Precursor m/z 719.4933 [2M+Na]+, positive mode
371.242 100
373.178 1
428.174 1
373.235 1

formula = C19H32N4O2
instrument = Bruker timsTOF Pro 2
collision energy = 40 eV
ccs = 267.0
